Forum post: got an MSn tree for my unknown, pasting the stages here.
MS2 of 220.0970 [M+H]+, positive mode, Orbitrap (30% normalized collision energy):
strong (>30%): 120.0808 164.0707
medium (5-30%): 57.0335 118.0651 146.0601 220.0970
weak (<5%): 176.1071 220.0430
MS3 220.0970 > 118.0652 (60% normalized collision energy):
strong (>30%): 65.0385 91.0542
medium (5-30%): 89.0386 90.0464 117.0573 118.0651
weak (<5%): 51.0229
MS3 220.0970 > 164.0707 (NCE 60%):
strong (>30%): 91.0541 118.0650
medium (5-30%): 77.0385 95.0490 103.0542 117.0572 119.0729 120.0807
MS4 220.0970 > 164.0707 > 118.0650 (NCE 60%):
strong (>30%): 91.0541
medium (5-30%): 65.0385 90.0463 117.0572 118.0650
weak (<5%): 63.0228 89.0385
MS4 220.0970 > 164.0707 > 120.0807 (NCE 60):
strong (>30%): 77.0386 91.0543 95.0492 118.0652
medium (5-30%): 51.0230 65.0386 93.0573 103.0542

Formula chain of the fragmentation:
C12H14NO3+ -(C4H6O3)-> C8H8N+
C12H14NO3+ -(C3H4O)-> C9H10NO2+ -(CH2O2)-> C8H8N+
C12H14NO3+ -(C3H4O)-> C9H10NO2+ -(CO2)-> C8H10N+
Provide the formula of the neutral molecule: C12H13NO3
Structure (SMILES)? CCC(=O)N1CCc2cc(C(=O)O)ccc21
